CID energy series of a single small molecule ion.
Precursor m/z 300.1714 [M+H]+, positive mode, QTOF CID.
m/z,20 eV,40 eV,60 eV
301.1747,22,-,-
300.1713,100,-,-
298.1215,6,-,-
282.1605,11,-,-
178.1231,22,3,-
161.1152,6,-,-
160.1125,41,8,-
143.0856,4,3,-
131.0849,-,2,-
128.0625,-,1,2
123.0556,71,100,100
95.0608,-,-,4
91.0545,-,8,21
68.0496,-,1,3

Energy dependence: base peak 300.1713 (C17H22N3O2+) at low CE -> 123.0556 (C6H7N2O+) at high CE.
FRAGMENTS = 282.1605 C17H20N3O+; 178.1231 C11H16NO+; 160.1125 C11H14N+; 123.0556 C6H7N2O+; 91.0545 C7H7+
FORMULA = C17H21N3O2
SMILES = Cc1[nH]nc(C(=O)N2CCC(CO)(c3ccccc3)C2)c1C
